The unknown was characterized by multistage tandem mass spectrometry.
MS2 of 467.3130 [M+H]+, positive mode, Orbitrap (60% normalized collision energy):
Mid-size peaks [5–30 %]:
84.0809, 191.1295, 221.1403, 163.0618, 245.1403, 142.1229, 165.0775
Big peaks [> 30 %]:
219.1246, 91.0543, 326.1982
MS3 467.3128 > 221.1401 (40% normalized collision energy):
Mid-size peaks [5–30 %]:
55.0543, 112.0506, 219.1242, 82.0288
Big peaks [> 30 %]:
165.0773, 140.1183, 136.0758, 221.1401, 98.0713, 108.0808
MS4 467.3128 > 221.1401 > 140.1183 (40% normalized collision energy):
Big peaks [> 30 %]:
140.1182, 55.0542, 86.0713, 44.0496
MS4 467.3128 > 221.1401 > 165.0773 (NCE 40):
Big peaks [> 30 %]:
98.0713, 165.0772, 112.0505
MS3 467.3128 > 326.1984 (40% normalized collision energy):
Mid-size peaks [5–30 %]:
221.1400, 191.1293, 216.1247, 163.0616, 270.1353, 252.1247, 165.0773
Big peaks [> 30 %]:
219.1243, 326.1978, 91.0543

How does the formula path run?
C26H39N6O2+ -(C15H22N2O)-> C11H17N4O+ -(C4H8)-> C7H9N4O+
C26H39N6O2+ -(C8H15NO)-> C18H24N5O+
- Deduce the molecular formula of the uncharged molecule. C26H38N6O2
- SMILES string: c1ccc(CNC(=O)c2cnc(N3CCN(CC4CCCOC4)CC3)nc2NCC(C)C)cc1
